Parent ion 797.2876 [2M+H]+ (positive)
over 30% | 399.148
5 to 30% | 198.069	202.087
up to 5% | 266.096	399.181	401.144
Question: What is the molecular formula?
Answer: C22H23ClN2O3
Question: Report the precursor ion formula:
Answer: C44H47Cl2N4O6+
Question: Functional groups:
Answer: amide; lactam; benzene ring; pyrrolidine; aryl chloride
Question: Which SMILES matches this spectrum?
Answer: O=C1Cc2cc(CCCC(=O)N3CCC(Oc4cccc(Cl)c4)C3)ccc2N1
Question: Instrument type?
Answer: Bruker timsTOF Pro 2
Question: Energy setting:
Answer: 20/40/60 eV combined
Question: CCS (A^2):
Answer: 266.2
